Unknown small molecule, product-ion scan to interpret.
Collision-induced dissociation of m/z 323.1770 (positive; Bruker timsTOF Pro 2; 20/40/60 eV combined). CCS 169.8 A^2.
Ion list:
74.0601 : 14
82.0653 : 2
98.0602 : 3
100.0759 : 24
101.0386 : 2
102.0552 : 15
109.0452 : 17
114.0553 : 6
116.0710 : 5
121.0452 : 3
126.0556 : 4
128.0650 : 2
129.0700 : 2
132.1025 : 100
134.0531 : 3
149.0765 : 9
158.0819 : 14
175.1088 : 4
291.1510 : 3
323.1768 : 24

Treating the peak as [M+H]+ leaves a neutral of 323.1770 - 1.0073 = 322.1697 Da.
At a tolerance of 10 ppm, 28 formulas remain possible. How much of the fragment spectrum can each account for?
C17H23FN2O3 +1.4 ppm, 97%
C14H24F2N2O4 -2.1 ppm, 80%
C11H24FN6O2P +4.6 ppm, 83%
C10H20F2N8O2 +6.2 ppm, 84%
C17H23FN2O3 was retained as the molecular formula: +1.4 ppm, RDBE 7, best fragment agreement.
Fragment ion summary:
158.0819 C7H12NO3+, loss of C10H12FN
132.1025 C6H14NO2+, loss of C11H10FNO
109.0452 C7H6F+, loss of C10H18N2O3; fluorobenzyl
102.0552 C4H8NO2+, loss of C13H16FNO
100.0759 C5H10NO+, loss of C12H14FNO2; methylene-morpholinium
Possible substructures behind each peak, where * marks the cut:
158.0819 *C(=O)N1CCOC(COC)C1
132.1025 *N1CCOC(COC)C1
100.0759 *CC1CN(*)CCO1
Match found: C17H23FN2O3 / COCC1CN(C(=O)NCC2(c3ccccc3F)CC2)CCO1
